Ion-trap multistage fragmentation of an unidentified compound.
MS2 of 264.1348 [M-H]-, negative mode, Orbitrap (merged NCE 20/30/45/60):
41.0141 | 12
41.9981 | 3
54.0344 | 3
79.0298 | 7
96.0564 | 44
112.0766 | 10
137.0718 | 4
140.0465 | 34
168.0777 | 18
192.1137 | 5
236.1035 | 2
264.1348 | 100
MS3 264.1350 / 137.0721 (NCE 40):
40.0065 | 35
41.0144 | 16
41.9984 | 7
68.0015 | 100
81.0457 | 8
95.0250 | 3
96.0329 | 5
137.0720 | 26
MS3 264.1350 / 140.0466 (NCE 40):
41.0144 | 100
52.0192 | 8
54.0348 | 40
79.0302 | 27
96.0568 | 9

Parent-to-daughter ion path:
C13H18N3O3-, minus C6H9NO2 gives C7H9N2O-
C13H18N3O3-, minus C8H12O gives C5H6N3O2-
FORMULA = C13H19N3O3
SMILES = CCOC(=O)c1[nH]nc(NC(=O)C(C)C2CC2)c1C
